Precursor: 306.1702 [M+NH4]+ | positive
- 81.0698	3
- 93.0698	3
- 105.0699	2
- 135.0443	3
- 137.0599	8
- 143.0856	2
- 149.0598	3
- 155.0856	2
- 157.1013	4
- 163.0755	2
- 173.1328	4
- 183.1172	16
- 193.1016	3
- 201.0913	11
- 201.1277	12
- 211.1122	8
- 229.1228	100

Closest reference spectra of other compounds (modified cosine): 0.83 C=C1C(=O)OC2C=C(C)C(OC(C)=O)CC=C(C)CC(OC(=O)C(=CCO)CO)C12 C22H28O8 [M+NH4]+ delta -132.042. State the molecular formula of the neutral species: C17H20O4. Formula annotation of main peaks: 229.1228 C15H17O2+, 211.1122 C15H15O+, 201.1277 C14H17O+, 201.0913 C13H13O2+, 183.1172 C14H15+, 173.1328 C13H17+, 157.1013 C12H13+, 137.0599 C8H9O2+. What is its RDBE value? 8. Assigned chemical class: Lipids and lipid-like molecules > Prenol lipids > Terpene lactones. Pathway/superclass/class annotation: Terpenoids; Sesquiterpenoids. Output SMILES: C=C1C(=O)OC2C1CCC(=C)C1CC(OC(C)=O)C(=C)C12. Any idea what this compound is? Zaluzanin D. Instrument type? Orbitrap ID-X. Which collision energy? 20% (normalized).
